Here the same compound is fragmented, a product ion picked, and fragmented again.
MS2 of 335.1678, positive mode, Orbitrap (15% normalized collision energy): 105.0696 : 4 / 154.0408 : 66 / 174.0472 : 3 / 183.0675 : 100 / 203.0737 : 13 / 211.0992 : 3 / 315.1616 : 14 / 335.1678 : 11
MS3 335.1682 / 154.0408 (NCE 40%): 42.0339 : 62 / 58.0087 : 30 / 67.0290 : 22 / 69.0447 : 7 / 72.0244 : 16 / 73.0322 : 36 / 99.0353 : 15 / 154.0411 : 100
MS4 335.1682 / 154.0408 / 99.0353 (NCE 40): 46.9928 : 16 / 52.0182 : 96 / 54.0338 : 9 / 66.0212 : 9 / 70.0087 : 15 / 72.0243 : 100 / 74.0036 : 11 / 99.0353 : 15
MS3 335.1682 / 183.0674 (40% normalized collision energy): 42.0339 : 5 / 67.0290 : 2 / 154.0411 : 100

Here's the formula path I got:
C17H21F2N4O+, minus C11H16FN gives C6H5FN3O+, minus C2HNO gives C4H4FN2+
C17H21F2N4O+, minus C10H13F gives C7H8FN4O+
Which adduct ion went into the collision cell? [M+H]+
Write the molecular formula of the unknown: C17H20F2N4O
In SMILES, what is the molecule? Cn1ncc(NC(=O)N2CC(C)(C)C2c2ccccc2)c1C(F)F
